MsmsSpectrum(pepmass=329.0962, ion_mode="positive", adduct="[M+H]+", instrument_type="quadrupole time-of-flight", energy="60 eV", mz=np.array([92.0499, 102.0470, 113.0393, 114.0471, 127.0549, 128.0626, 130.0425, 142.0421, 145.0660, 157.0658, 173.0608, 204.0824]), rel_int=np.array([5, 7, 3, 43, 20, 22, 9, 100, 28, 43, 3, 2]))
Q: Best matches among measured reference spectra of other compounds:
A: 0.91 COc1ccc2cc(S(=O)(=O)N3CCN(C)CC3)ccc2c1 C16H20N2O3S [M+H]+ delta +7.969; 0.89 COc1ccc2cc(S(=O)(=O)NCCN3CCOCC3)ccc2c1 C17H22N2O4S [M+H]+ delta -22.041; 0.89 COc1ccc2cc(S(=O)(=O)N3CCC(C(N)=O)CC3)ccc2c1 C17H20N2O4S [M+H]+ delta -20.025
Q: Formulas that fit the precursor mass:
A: C17H16N2O3S (+2.3 ppm), C14H20ClF3OS (+4.2 ppm), C16H19Cl2FN2 (-6.1 ppm), C10H19ClFN4O3P (+6.7 ppm); 79 CHNOPSFCl formulas within 10 ppm
Q: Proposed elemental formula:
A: C17H16N2O3S
Q: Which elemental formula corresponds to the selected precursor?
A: C17H17N2O3S+
Q: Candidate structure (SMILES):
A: COc1ccc2cc(S(=O)(=O)NCc3ccccn3)ccc2c1
Q: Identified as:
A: 6-methoxy-N-[(pyridin-2-yl)methyl]naphthalene-2-sulfonamide
